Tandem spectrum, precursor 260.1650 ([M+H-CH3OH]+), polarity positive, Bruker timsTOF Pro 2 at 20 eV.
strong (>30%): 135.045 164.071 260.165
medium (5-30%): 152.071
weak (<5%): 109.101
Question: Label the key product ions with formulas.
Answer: 164.071 C9H10NO2+, 152.071 C8H10NO2+, 135.045 C8H7O2+, 109.101 C8H13+
Question: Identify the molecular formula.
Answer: C17H25NO3
Question: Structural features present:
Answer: amide; methoxy; furan
Question: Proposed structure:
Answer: COC1CCC(C)(CNC(=O)c2occ3c2CCC3)CC1
